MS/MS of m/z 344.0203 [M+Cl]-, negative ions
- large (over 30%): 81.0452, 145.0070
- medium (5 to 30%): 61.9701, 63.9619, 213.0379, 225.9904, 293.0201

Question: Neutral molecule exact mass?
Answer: 309.0507
Question: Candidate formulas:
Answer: C10H16Cl2F3NO2 (-0.4 ppm), C9H10F3N5O2S (+0.5 ppm), C10H12FNO9 (+4.2 ppm), C7H15F3N3O3PS (-4.8 ppm); 32 CHNOPSFCl formulas within 5 ppm
Question: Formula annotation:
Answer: C9H10F3N5O2S
Question: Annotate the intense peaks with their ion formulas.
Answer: 145.0070 C4H5N2O2S-, 81.0452 C4H5N2-, 63.9619 O2S-
Question: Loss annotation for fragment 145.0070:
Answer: C5H5ClF3N3
Question: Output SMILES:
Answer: Cn1cc(S(=O)(=O)Nc2cn(C)nc2C(F)(F)F)cn1
Question: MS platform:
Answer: Orbitrap ID-X
Question: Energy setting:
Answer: NCE 60
